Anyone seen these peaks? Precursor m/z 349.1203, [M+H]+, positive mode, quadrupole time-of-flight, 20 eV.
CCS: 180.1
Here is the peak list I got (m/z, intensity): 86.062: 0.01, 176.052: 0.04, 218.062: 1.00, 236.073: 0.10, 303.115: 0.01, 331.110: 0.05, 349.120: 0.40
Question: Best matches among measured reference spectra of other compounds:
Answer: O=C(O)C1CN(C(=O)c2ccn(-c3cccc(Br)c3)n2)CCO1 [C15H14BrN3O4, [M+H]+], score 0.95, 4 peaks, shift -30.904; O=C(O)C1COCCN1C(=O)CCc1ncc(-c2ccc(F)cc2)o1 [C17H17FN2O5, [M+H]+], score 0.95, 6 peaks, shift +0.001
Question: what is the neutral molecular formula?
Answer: C17H17FN2O5
Question: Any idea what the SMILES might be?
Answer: c1cccc(F)c1-c1cnc(CCC(=O)N2CCOCC2C(=O)O)o1
